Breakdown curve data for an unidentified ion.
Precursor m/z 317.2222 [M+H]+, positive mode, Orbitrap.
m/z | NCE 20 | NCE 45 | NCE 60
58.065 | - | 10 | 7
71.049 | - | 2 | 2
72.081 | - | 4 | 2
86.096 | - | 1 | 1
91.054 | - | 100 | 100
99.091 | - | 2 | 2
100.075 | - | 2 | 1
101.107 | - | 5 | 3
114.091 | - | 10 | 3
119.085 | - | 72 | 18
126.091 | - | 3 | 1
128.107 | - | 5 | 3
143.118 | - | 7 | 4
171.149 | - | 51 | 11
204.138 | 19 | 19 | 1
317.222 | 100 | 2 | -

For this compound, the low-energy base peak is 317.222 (C19H29N2O2+) and the high-energy base peak is 91.054 (C7H7+).
Which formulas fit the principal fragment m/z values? 204.138 C13H18NO+; 171.149 C9H19N2O+; 119.085 C9H11+; 91.054 C7H7+. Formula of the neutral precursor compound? C19H28N2O2. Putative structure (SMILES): CCC(C(=O)N1CCCN(C2CCOC2)CC1)c1ccccc1.
